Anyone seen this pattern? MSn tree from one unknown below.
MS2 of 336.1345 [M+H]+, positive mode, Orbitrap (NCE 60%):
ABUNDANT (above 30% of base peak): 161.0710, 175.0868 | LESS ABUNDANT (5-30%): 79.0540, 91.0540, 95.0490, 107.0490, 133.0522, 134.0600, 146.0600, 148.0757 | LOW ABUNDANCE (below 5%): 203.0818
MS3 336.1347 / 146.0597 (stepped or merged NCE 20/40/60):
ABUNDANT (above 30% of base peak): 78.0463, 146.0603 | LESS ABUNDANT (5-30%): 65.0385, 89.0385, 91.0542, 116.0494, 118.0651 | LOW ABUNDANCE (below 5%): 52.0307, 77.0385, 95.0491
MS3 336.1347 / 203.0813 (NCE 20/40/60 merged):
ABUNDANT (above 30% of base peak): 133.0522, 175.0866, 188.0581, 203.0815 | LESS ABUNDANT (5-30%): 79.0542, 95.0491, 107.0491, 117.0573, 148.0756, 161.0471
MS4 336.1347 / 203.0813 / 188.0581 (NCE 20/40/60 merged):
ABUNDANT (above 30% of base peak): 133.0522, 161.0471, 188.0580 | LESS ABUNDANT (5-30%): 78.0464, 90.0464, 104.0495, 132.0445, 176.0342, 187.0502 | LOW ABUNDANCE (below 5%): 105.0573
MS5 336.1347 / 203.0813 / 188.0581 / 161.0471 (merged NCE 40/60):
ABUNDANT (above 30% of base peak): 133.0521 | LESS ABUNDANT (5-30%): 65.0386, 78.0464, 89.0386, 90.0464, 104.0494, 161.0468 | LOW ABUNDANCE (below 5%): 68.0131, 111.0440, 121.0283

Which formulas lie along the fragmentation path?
C19H18N3O3+, minus C10H10N2O2 gives C9H8NO+
C19H18N3O3+, minus C8H7NO gives C11H11N2O2+, minus CH3 gives C10H8N2O2+, minus CHN gives C9H7NO2+
From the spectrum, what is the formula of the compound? C19H17N3O3
Annotation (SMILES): COc1ccccc1-c1cc(CNc2nc3cc(C)ccc3o2)on1
